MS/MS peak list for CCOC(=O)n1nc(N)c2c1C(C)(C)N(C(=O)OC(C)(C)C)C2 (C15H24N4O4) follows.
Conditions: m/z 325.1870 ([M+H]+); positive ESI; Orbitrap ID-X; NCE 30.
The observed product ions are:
| m/z | rel. int. |
|---|---|
| 269.124 | 100 |
| 197.103 | 86 |
| 124.087 | 51 |
| 241.093 | 35 |
| 96.055 | 17 |
| 225.134 | 13 |
| 153.113 | 11 |
| 136.087 | 10 |
